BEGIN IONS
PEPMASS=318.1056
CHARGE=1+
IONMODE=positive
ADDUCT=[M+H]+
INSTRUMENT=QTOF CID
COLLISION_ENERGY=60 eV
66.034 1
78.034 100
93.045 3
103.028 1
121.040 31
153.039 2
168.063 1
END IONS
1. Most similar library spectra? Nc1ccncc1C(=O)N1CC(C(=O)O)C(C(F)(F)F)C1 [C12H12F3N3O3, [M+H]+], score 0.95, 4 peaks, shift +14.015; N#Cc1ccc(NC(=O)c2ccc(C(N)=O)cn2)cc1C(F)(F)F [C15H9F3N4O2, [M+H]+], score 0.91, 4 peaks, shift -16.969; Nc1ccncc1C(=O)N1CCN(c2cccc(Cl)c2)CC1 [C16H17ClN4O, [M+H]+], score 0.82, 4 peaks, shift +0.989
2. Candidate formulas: C11H25ClNO3PS (+0.6 ppm), C9H20ClN3O7 (-2.1 ppm), C16H13F2N3O2 (+2.3 ppm), C12H20N3O3PS (+6.4 ppm); 54 CHNOPSFCl formulas within 10 ppm
3. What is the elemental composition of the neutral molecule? C16H13F2N3O2
4. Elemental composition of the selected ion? C16H14F2N3O2+
5. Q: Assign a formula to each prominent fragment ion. 121.040 C6H5N2O+; 78.034 C5H4N+
6. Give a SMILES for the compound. NC(=O)c1ccc(C(=O)N2CCCc3c(F)cc(F)cc32)nc1
